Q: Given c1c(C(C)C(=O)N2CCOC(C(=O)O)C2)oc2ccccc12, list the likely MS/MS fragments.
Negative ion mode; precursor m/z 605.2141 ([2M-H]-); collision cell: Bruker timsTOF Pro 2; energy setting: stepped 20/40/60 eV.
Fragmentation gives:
big peaks (above 30% of base peak): 302.104 [C16H16NO5-]
mid-size peaks (5-30%): 130.051 [C5H8NO3-]
small peaks (below 5%): 145.066 [C10H9O-] 258.115 [C15H16NO3-]
